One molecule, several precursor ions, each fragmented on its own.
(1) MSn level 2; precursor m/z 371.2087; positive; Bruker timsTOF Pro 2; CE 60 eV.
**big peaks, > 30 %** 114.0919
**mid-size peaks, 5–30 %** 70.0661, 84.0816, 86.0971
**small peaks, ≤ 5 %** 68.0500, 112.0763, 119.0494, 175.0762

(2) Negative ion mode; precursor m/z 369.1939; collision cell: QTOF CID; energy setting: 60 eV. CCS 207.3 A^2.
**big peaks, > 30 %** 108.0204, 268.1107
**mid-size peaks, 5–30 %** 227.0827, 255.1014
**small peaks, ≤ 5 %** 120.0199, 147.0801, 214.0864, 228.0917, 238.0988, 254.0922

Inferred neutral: 370.2014 from 371.2087 as [M+H]+; 370.2012 from 369.1939 as [M-H]-
Question: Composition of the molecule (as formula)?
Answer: C20H26N4O3
Question: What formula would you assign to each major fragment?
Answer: from the [M-H]- precursor, 268.1107 C15H14N3O2-, 227.0827 C13H11N2O2-, 147.0801 C10H11O-, 120.0199 C5H2N3O-, 108.0204 C4H2N3O-
Question: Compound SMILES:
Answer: O=C(Nc1cnn(CCN2CCOCC2)c1)c1cccc(C2CCOC2)c1
